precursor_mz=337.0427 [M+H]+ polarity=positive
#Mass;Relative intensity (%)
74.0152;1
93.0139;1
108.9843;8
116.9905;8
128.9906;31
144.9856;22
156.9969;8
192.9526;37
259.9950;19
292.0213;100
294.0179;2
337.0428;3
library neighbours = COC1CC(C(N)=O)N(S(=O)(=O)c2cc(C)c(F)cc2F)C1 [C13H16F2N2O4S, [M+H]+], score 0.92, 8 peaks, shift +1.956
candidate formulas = C10H13N2O9P (-1.3 ppm), C12H14ClFN2O4S (+2.2 ppm), C12H17ClN2O3S2 (-4.4 ppm), C10H13F4O6P (-9.4 ppm), C13H5ClN10 (-9.8 ppm); 124 CHNOPSFCl formulas within 10 ppm
formula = C12H14ClFN2O4S
smiles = COC1CC(C(N)=O)N(S(=O)(=O)c2c(F)cccc2Cl)C1
instrument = Bruker timsTOF Pro 2
collision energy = stepped 20/40/60 eV
ccs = 164.3
